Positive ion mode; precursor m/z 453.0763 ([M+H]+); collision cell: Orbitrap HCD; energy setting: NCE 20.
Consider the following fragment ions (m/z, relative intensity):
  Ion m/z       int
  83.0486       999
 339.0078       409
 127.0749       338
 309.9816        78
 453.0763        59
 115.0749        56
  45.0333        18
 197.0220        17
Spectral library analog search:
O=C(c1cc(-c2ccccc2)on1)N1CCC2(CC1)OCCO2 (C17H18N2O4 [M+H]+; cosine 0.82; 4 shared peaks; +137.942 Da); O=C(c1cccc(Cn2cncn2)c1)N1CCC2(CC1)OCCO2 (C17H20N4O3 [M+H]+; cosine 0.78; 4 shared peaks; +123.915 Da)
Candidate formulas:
C13H25ClN2O9S2 (+0.1 ppm), C17H19F3N2O5S2 (+0.6 ppm), C13H23F6O4PS2 (+2.4 ppm), C12H20ClF2N4O8P (+3.3 ppm), C16H16ClF3N4O6 (-4.5 ppm); 199 CHNOPSFCl formulas within 5 ppm
Which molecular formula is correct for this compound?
C17H19F3N2O5S2
Peak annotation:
339.0078 C11H10F3N2O3S2+, 309.9816 C10H7F3NO3S2+, 127.0749 C7H11O2+, 115.0749 C6H11O2+, 83.0486 C5H7O+
Double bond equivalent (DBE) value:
8
What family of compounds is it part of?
Organoheterocyclic compounds / Azaspirodecane derivatives
Give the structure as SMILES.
Cc1sc(C)c(S(=O)(=O)N2CCC3(CC2)OCCO3)c1-c1cc(C(F)(F)F)on1
